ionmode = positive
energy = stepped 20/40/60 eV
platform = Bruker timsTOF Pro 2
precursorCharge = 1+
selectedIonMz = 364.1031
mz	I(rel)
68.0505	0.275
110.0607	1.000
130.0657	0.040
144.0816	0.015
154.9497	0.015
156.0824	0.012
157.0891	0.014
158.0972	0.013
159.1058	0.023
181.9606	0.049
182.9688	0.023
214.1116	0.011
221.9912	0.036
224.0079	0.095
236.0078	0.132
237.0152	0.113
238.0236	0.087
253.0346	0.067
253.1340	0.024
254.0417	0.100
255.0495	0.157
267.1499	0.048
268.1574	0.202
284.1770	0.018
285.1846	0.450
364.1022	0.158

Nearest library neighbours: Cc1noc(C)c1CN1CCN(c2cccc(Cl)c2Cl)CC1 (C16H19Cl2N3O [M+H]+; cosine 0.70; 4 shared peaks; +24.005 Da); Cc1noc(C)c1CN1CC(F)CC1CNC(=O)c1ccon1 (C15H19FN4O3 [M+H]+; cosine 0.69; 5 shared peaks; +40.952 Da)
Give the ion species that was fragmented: [M+H]+
Q: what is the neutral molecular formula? C17H22BrN3O
Calc. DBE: 8
Which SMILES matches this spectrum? Cc1onc(C)c1CNCC1CCN(c2ccc(Br)cc2)C1
